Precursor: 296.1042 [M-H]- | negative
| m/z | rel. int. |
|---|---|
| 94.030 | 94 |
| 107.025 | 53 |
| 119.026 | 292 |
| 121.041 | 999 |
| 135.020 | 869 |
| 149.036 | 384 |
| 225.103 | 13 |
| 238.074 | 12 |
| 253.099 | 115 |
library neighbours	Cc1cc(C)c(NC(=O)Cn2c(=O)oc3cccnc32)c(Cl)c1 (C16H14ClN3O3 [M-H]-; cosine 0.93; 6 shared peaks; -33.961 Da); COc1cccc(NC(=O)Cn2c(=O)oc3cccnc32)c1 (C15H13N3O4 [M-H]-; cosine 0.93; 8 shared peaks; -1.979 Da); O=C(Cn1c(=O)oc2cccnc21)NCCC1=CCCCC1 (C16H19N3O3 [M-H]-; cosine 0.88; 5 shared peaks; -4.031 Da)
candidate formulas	C16H15N3O3 (+0.5 ppm), C8H17ClFN7O2 (-0.5 ppm), C11H16ClN7O (+3.3 ppm), C13H16FN3O4 (-3.4 ppm), C11H21FNO5P (-9.0 ppm); 32 CHNOPSFCl formulas within 10 ppm
formula	C16H15N3O3
fragments	149.036 C7H5N2O2-, 135.020 C6H3N2O2-, 121.041 C6H5N2O-
smiles	CCc1cccc(NC(=O)Cn2c(=O)oc3cccnc32)c1
instrument	Bruker timsTOF Pro 2
collision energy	40 eV
ccs	174.7
